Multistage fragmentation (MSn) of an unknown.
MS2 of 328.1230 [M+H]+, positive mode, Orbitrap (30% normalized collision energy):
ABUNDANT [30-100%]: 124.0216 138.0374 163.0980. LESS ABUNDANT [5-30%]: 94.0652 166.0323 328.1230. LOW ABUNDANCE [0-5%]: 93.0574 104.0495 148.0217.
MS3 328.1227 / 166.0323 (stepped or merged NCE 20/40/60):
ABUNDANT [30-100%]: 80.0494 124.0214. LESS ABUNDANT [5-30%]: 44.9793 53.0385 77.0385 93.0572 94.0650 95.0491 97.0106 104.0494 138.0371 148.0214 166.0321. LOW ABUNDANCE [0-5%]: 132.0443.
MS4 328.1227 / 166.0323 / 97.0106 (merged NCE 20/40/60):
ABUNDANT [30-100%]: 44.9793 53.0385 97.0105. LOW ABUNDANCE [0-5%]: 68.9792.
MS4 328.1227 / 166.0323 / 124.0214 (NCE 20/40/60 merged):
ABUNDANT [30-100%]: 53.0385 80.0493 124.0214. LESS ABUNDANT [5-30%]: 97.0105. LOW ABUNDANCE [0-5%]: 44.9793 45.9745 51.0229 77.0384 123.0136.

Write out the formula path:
C16H18N5OS+, minus C8H10N4 gives C8H8NOS+, minus C2H2O gives C6H6NS+
FORMULA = C16H17N5OS
SMILES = CC(C)c1nnc2ccc(SCC(=O)Nc3ccccc3)nn12
